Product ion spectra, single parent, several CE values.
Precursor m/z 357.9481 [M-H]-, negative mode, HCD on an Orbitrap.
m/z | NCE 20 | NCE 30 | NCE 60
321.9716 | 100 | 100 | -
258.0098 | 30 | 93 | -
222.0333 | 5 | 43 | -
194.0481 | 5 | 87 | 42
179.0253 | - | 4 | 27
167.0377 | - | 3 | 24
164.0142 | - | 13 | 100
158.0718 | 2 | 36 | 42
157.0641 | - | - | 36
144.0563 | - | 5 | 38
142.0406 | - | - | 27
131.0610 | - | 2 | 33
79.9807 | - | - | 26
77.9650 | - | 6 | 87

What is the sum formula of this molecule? C9H11Cl2N3O4S2. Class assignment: Organoheterocyclic compounds > Thiadiazines > Benzothiadiazines. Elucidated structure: CN1C(CCl)Nc2cc(Cl)c(S(N)(=O)=O)cc2S1(=O)=O. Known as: methyclothiazide.
